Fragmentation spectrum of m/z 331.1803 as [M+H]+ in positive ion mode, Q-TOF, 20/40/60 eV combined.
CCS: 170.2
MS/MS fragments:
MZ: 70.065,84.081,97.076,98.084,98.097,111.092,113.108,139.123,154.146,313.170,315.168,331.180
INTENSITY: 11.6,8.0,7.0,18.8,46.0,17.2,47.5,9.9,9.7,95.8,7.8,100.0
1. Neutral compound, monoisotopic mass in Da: 330.1726
2. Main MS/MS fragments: 313.170 C14H25N4O2S+, 113.108 C6H13N2+, 98.097 C6H12N+
3. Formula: C14H26N4O3S
4. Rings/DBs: 4
5. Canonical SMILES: Cc1cnn(C)c1S(=O)(=O)N1CCN(CC(C)(C)O)CC1C
6. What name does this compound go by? 1-{4-[(1,4-dimethyl-1H-pyrazol-5-yl)sulfonyl]-3-methylpiperazin-1-yl}-2-methylpropan-2-ol
